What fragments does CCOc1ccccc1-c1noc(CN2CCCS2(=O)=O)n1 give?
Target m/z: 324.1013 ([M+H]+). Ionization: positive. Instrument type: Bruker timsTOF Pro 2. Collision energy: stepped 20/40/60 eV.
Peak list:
strong (>30%): 134.028
medium (5-30%): 232.109 260.140
weak (<5%): 147.056 204.078 232.145
